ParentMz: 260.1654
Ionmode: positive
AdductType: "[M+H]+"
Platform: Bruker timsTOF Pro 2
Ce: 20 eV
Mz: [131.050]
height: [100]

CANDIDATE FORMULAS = C13H22FNO3 (-1.0 ppm), C16H21NO2 (+3.5 ppm), C9H18FN7O (+9.4 ppm), C13H25NO2S (-9.6 ppm); 8 CHNOPSFCl formulas within 10 ppm
FORMULA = C16H21NO2
SMILES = CC(C)OC1CC(NCc2cc3ccccc3o2)C1
